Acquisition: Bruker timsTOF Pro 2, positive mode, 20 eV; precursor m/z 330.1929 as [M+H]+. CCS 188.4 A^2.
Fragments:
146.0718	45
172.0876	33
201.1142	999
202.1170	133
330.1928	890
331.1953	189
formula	C17H23N5O2
name	2-{4-[3-(morpholin-4-yl)-3-oxopropyl]piperazin-1-yl}pyridine-4-carbonitrile
smiles	N#Cc1ccnc(N2CCN(CCC(=O)N3CCOCC3)CC2)c1
